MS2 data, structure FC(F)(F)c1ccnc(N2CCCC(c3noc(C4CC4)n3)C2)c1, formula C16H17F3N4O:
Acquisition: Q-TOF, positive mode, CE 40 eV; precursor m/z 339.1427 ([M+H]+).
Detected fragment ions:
254.0905;1.00, 229.0958;0.36 [C11H12F3N2+], 271.1174;0.35 [C12H14F3N4+], 201.0644;0.29 [C9H8F3N2+], 226.0599;0.18, 175.0489;0.17 [C7H6F3N2+], 339.1441;0.08 [C16H18F3N4O+], 227.0753;0.06
CCS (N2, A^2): 175.3
